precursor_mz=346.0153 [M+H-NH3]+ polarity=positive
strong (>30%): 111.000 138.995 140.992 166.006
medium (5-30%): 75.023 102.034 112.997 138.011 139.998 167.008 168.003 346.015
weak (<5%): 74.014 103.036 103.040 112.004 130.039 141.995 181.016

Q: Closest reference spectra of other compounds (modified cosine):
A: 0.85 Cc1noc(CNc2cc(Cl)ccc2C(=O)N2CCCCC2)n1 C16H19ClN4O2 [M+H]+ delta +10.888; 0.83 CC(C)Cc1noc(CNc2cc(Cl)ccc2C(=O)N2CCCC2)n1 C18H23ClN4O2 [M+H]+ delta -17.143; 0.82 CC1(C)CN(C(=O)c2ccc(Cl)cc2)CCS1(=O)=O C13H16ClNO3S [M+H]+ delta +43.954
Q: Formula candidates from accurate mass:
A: C16H12Cl2N4O2 (+2.3 ppm), C12H20Cl2O6S (-3.3 ppm), C22H12ClFS (+3.7 ppm), C15H11F4O4P (+4.0 ppm); 171 CHNOPSFCl formulas within 10 ppm
Q: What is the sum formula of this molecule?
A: C16H12Cl2N4O2
Q: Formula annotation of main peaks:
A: 166.006 C8H5ClNO+; 138.995 C7H4ClO+; 111.000 C6H4Cl+
Q: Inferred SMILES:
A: NC(=O)c1ccc(Cl)cc1NCc1noc(-c2cccc(Cl)c2)n1
Q: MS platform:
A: Bruker timsTOF Pro 2
Q: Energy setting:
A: 20/40/60 eV combined
Q: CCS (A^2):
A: 173.5
